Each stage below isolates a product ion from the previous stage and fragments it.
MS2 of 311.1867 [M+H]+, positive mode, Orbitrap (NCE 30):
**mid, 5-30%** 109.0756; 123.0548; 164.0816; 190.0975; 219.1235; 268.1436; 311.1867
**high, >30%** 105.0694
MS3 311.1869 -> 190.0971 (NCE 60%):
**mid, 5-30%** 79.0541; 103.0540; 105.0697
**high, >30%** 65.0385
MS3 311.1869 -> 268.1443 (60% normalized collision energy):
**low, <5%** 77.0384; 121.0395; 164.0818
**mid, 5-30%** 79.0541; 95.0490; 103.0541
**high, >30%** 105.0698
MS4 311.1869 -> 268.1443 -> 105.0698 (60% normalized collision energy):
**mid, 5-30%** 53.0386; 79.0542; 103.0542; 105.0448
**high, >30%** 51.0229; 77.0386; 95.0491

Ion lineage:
C18H23N4O+ -(C8H11N)-> C10H12N3O+
C18H23N4O+ -(C2H5N)-> C16H18N3O+ -(C8H9N3O)-> C8H9+
FORMULA	C18H22N4O
SMILES	Cc1nnccc1C(=O)N1CCN(CCc2ccccc2)CC1
